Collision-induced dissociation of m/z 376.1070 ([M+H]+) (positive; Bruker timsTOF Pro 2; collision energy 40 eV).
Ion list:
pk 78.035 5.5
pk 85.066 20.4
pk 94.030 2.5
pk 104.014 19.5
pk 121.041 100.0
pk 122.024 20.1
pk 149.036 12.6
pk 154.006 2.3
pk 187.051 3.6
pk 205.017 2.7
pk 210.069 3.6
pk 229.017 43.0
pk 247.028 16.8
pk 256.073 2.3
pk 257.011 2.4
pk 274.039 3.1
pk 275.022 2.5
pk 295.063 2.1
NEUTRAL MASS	375.0986
PRECURSOR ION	C18H19ClN3O4+
FORMULA	C18H18ClN3O4
NAME	N2-{5-chloro-2-[(oxolan-2-yl)methoxy]phenyl}pyridine-2,6-dicarboxamide
SMILES	NC(=O)c1cccc(C(=O)Nc2cc(Cl)ccc2OCC2CCCO2)n1
